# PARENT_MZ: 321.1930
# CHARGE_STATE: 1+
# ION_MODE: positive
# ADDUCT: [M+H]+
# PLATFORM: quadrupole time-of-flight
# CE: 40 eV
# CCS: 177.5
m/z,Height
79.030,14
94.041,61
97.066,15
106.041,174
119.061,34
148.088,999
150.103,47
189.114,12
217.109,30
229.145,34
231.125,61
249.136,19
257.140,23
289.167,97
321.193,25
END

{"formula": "C16H24N4O3", "smiles": "COCC1CC(OC)CN1C(=O)c1ccnc(N2CCCC2)n1"}
